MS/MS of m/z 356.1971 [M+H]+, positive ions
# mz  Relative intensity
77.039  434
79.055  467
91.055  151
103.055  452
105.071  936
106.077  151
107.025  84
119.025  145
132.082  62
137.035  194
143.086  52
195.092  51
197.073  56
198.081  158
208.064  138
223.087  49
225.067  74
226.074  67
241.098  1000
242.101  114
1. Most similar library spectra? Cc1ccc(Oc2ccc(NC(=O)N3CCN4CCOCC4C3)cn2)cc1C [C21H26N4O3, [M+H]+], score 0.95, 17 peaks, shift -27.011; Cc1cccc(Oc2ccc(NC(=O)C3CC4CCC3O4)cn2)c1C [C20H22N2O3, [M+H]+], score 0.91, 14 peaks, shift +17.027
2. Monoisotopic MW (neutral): 355.1896
3. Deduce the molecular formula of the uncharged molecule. C20H25N3O3
4. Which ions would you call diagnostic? 77.039 = phenyl
5. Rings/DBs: 10
6. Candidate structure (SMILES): C1(C)CN(C(=O)Nc2ccc(Oc3ccc(C)c(C)c3)nc2)CCC1O
7. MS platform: Bruker timsTOF Pro 2
8. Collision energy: 60 eV
9. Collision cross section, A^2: 199.1
